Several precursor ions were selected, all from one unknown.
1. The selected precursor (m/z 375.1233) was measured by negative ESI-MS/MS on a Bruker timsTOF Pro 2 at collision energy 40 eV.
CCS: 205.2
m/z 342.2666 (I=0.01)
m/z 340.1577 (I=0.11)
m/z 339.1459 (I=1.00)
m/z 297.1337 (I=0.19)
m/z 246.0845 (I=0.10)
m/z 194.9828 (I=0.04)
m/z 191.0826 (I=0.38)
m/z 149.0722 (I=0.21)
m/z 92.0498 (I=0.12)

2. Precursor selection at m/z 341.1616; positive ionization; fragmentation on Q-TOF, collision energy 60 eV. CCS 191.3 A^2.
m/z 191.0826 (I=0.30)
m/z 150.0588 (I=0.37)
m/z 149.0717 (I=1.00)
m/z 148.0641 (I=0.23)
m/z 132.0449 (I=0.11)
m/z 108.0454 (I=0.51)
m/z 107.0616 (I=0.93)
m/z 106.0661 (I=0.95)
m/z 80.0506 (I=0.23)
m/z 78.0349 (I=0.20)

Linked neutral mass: 340.1539 from 375.1233 as [M+Cl]-; 340.1543 from 341.1616 as [M+H]+
Formula:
C18H20N4O3
Give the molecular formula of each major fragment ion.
from the [M+Cl]- precursor, 339.1459 C18H19N4O3-, 297.1337 C16H17N4O2-, 191.0826 C10H11N2O2-, 149.0722 C8H9N2O-, 92.0498 C6H6N-
Structure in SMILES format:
CC(=O)Nc1cc(NC(C)=O)cc(C(=O)NCCc2ccccn2)c1
